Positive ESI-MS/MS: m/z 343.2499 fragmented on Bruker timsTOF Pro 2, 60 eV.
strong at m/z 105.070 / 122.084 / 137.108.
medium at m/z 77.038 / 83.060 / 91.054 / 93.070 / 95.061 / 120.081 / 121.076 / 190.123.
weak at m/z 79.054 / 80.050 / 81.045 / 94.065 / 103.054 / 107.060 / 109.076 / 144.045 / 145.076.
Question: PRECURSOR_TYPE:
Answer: [M+H]+
Question: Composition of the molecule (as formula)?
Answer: C20H30N4O
Question: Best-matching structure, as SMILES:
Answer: CC(C)(C)c1n[nH]cc1CNCc1ccccc1CN1CCOCC1
Question: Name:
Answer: [(3-tert-butyl-1H-pyrazol-4-yl)methyl]({2-[(morpholin-4-yl)methyl]phenyl}methyl)amine
